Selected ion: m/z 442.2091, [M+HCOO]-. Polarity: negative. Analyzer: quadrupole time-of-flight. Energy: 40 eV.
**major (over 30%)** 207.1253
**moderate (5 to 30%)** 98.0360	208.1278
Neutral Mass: 397.2114
Candidate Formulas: C21H27N5O3 (-1.2 ppm), C18H34ClF2N3S (-5.3 ppm), C17H33ClFN3O4 (-8.7 ppm), C16H27N7O5 (+8.9 ppm), C14H29F2N7O2S (+9.4 ppm); 54 CHNOPSFCl formulas within 10 ppm
Formula: C21H27N5O3
Fragments: 207.1253 C10H15N4O-, 98.0360 C3H4N3O-
Smiles: Cn1c(C2C(C3CC3)CCN2C(=O)NCc2cccc3c2CCOC3)n[nH]c1=O
